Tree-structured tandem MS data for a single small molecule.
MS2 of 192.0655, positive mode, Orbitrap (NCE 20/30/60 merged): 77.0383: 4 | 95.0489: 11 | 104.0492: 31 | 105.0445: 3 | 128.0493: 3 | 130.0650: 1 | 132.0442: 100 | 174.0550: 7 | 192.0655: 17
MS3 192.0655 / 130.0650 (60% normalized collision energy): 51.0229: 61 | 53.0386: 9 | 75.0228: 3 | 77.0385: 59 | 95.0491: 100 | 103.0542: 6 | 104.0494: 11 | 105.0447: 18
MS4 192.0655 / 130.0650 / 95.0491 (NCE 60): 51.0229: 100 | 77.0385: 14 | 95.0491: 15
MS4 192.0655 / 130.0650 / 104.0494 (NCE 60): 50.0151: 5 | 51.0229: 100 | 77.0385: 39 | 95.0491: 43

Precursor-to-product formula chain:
C10H10NO3+, minus CH2O3 gives C9H8N+, minus C2H2 gives C7H6N+
Question: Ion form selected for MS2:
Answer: [M+H]+
Question: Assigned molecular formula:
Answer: C10H9NO3
Question: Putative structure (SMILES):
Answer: O=C(O)CC1NC(=O)c2ccccc21
